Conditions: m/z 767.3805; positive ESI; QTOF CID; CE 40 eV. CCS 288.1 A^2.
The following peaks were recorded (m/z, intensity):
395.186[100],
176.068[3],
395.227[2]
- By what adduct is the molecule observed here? [2M+Na]+
- Which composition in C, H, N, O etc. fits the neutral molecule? C20H25FN4O2
- Groups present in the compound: amide, benzene ring, piperidine, aryl fluoride
- Best-matching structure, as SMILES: CC1(Cn2cc(C(=O)N3CCC(Cc4ccc(F)cc4)CC3)nn2)COC1
- Which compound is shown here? 4-[(4-fluorophenyl)methyl]-1-{1-[(3-methyloxetan-3-yl)methyl]-1H-1,2,3-triazole-4-carbonyl}piperidine
